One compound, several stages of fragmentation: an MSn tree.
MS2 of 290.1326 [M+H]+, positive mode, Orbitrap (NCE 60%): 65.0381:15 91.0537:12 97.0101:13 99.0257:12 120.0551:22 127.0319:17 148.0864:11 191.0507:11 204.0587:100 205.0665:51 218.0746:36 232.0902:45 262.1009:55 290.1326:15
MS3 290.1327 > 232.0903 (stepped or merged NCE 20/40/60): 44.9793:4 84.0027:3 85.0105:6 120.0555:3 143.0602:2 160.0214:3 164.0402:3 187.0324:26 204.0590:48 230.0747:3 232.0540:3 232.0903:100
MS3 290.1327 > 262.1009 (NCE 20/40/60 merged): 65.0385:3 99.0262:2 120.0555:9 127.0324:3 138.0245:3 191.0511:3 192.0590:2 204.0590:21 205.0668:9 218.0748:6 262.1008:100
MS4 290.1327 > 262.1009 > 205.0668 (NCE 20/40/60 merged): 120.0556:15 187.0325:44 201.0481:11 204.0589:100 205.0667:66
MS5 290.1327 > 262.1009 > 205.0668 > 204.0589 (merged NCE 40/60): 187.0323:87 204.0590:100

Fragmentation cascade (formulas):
C15H20N3OS+ -(C3H6O)-> C12H14N3S+
C15H20N3OS+ -(C2H4)-> C13H16N3OS+ -(C3H5O)-> C10H11N3S+ -(H)-> C10H10N3S+
FORMULA	C15H19N3OS
SMILES	CCNc1cc(-c2nc(C3CCOCC3)cs2)ccn1
